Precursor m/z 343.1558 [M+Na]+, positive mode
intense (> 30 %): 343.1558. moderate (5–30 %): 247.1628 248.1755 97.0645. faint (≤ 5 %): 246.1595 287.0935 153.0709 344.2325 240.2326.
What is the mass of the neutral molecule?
320.1671
Candidate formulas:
C16H24N4OS (-1.6 ppm), C15H28O5S (+2.6 ppm), C17H25N2O2P (+3.8 ppm); 13 CHNOPSFCl formulas within 5 ppm
Candidate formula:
C16H24N4OS
Connectivity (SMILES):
C(C)(C)(NC(=O)c1cc(C)n(C(C)(C)C)n1)c1nc(C)cs1
Instrument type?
Orbitrap ID-X
Energy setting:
merged NCE 20/45/60
